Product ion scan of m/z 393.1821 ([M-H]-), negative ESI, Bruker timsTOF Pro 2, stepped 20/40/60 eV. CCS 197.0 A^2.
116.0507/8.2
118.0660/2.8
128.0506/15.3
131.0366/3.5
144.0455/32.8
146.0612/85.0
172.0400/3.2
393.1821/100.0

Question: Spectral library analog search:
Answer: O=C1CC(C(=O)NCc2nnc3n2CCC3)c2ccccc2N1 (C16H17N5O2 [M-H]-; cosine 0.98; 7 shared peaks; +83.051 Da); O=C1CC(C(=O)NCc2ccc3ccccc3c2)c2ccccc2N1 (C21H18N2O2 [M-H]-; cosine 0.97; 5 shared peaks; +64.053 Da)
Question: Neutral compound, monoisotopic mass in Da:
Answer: 394.1893
Question: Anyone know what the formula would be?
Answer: C23H26N2O4
Question: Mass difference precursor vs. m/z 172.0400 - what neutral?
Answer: C13H19NO2
Question: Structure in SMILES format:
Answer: O=C1CC(C(=O)NCc2ccc(COC3CCOCC3)cc2)c2ccccc2N1
